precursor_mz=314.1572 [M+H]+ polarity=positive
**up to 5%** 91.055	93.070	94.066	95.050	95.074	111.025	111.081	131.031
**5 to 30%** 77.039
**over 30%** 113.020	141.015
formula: C16H21F2NO3
smiles: CCOC1CC(CO)(NC(=O)c2cc(F)ccc2F)C1(C)C
name: N-[3-ethoxy-1-(hydroxymethyl)-2,2-dimethylcyclobutyl]-2,5-difluorobenzamide
instrument: Bruker timsTOF Pro 2
collision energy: 60 eV
ccs: 168.6
